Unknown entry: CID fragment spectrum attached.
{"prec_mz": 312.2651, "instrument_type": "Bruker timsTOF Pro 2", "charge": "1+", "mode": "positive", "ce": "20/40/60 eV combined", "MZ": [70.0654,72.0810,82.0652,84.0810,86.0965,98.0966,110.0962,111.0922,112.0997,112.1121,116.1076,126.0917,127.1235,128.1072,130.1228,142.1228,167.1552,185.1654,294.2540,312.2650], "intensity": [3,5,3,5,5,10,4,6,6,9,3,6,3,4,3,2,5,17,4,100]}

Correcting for [M+H]+, the parent compound comes out at 312.2651 - 1.0073 = 311.2578 Da.
Searched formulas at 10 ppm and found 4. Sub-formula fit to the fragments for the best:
C17H33N3O2 +1.8 ppm, 100%
C10H30FN9O +6.7 ppm, 19%
C15H32F3N3 +9.6 ppm, 10%
C12H31F2N7 -9.9 ppm, 10%
Fragment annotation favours C17H33N3O2, with a +1.8 ppm error and RDBE of 3.
Annotated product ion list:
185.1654 C10H21N2O+, loss of C7H13NO
112.1121 C7H14N+, loss of C10H20N2O2
112.0997 C6H12N2+, loss of C11H22NO2
111.0922 C6H11N2+, loss of C11H23NO2
98.0966 C6H12N+, loss of C11H22N2O2
All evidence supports C17H33N3O2 with the connectivity CC1CCCN(C(=O)CN2CCCN(CC(C)(C)O)CC2)C1.
